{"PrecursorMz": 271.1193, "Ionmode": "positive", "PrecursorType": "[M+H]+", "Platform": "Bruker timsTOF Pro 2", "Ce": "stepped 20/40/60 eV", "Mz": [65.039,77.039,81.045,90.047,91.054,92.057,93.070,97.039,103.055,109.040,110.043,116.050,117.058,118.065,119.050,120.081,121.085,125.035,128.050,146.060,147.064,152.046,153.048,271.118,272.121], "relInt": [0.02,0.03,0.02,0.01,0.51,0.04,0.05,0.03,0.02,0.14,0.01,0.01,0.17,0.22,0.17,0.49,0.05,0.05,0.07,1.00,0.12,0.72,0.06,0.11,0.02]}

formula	C14H14N4O2
groups	urea; benzene ring
smiles	Cn1ccnc(NC(=O)N2Cc3ccccc3C2)c1=O
name	N-(4-methyl-3-oxo-3,4-dihydropyrazin-2-yl)-2,3-dihydro-1H-isoindole-2-carboxamide
